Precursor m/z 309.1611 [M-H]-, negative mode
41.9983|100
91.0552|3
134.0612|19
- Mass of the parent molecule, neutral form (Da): 310.1681
- Neutral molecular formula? C19H22N2O2
- MS2 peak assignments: 134.0612 C8H8NO-; 41.9983 CNO-
- Key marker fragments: 41.9983 = cyanate
- Canonical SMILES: Cc1ccccc1C(=O)NCC(C)NC(=O)c1ccccc1C
- MS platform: Orbitrap ID-X
- Which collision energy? 60% (normalized)
